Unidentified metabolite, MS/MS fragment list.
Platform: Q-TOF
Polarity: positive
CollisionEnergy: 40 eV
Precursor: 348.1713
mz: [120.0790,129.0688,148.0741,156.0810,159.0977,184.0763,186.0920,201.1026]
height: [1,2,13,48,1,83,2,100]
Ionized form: [M+H]+. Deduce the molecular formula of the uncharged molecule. C21H21N3O2. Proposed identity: 2,7-dimethyl-N-(2-oxo-1,2,5,6,7,8-hexahydroquinolin-5-yl)quinoline-3-carboxamide. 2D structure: Cc1ccc2cc(C(=O)NC3CCCc4[nH]c(=O)ccc43)c(C)nc2c1.
